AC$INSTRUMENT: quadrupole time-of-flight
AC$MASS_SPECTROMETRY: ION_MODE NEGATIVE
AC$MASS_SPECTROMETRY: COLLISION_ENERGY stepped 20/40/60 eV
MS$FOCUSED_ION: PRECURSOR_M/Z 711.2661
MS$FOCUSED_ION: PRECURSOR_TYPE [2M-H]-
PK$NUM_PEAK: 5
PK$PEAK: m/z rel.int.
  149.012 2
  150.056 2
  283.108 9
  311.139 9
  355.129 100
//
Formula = C19H20N2O5
Smiles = CN(CC(=O)Nc1ccc2c(c1)OCCO2)Cc1cccc(C(=O)O)c1
Name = 3-[({[(2,3-dihydro-1,4-benzodioxin-6-yl)carbamoyl]methyl}(methyl)amino)methyl]benzoic acid
